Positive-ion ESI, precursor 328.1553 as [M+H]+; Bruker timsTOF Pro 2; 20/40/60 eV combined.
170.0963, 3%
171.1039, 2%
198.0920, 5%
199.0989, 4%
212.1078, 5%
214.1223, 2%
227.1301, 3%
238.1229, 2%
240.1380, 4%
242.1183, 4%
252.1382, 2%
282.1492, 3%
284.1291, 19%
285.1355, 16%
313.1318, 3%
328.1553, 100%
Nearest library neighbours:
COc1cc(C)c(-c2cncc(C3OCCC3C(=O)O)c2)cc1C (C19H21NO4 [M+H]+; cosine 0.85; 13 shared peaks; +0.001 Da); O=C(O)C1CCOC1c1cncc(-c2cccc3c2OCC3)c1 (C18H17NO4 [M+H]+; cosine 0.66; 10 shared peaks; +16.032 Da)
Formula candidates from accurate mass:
C19H21NO4 (+3.0 ppm), C14H30ClNOS2 (+7.0 ppm), C16H25NO4S (-7.4 ppm); 38 CHNOPSFCl formulas within 10 ppm
What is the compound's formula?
C19H21NO4
Tentative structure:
COc1cc(C)c(-c2cncc(C3OCCC3C(=O)O)c2)c(C)c1
